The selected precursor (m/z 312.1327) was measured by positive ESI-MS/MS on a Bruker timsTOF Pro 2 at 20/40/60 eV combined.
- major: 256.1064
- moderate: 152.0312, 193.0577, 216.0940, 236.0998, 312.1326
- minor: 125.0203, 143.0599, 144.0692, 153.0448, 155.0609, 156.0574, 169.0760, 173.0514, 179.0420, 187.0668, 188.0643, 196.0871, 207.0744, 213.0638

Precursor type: [M+H]+. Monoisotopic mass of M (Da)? 311.1245. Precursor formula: C15H17F3N3O+. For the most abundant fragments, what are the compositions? 256.1064 C12H13F3N3+, 236.0998 C12H12F2N3+, 196.0871 C12H10N3+, 193.0577 C10H7F2N2+, 187.0668 C11H8FN2+, 173.0514 C10H6FN2+, 155.0609 C10H7N2+, 143.0599 C9H7N2+. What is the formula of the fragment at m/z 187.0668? C11H8FN2+. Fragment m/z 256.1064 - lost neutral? C3H4O. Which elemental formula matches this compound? C15H16F3N3O. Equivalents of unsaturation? 8. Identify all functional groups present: amide, aniline nitrogen, nitrile, benzene ring, piperazine, trifluoromethyl. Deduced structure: CCC(=O)N1CCN(c2ccc(C#N)cc2C(F)(F)F)CC1. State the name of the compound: 4-(4-propanoylpiperazin-1-yl)-3-(trifluoromethyl)benzonitrile.
